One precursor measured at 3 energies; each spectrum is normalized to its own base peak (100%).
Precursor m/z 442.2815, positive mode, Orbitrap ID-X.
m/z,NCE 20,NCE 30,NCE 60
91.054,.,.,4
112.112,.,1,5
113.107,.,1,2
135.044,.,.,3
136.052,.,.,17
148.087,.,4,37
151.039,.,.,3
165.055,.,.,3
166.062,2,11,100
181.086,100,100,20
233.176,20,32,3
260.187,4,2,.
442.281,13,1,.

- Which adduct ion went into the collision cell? [M+H]+
- What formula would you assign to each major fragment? 233.176 C13H21N4+, 181.086 C10H13O3+, 148.087 C8H10N3+
- Suggest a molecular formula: C24H35N5O3
- Give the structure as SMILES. CCCN1CCN(c2ncc3c(n2)CCN(Cc2ccc(OC)c(OC)c2OC)C3)CC1
- Which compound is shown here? 1-PROPYL-4-{6-[(2,3,4-TRIMETHOXYPHENYL)METHYL]-5H,6H,7H,8H-PYRIDO[4,3-D]PYRIMIDIN-2-YL}PIPERAZINE
